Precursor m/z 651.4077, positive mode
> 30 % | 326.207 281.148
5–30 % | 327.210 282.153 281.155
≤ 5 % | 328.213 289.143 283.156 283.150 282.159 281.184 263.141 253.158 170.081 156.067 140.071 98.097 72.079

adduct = [2M+H]+
formula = C16H27N3O4
precursor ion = C32H55N6O8+
fragments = 326.207 C16H28N3O4+; 281.148 C14H21N2O4+
rdbe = 5
smiles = CN(C)CCN(CC(=O)O)C(=O)C1CC(=O)N(C2CCCC2)C1
instrument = Bruker timsTOF Pro 2
collision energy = 20/40/60 eV combined
ccs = 249.9
